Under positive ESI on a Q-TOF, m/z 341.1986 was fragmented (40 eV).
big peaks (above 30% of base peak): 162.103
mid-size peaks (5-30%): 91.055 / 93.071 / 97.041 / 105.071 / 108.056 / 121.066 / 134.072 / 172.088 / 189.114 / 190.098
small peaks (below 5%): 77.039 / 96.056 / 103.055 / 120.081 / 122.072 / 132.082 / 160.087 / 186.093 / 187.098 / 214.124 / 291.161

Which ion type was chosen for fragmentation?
[M+H]+
MONOISOTOPIC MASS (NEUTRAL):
340.1899
Fragment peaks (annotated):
162.103 C9H12N3+; 134.072 C7H8N3+; 108.056 C5H6N3+; 105.071 C8H9+; 93.071 C7H9+
Propose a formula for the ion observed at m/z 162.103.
C9H12N3+
Characteristic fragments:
91.055 = benzyl/tropylium; 77.039 = phenyl
Based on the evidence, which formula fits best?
C19H24N4O2
Which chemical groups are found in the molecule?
amide; methoxy; benzene ring; piperidine; pyrimidine
Q: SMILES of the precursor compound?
COCc1ccccc1CNC(=O)C1CCCN(c2ncccn2)C1
